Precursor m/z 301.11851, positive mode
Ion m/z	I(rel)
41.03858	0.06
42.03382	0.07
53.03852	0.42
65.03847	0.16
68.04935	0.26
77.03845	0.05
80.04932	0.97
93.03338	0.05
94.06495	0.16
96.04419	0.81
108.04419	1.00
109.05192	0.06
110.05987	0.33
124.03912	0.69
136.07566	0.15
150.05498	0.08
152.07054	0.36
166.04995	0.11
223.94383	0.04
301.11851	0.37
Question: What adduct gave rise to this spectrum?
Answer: [M+H]+
Question: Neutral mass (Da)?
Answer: 300.1110
Question: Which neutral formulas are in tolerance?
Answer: C16H16N2O4 (+0.8 ppm), C11H17ClN6O2 (+3.6 ppm), C19H15F3 (-4.5 ppm), C13H23ClF2OS (-4.6 ppm); 20 CHNOPSFCl formulas within 5 ppm
Question: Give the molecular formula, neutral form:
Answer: C16H16N2O4
Question: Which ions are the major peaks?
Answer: 152.07054 C8H10NO2+, 124.03912 C6H6NO2+, 108.04419 C6H6NO+, 96.04419 C5H6NO+, 80.04932 C5H6N+
Question: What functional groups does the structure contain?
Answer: amide; phenol; benzene ring
Question: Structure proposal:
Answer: CC(=O)Nc1ccc(Oc2ccc(NC(C)=O)cc2O)cc1
Question: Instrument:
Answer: Orbitrap ID-X, MSn scans merged into one pseudo-MS2
Question: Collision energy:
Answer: stepped or merged NCE 20/30/40/60
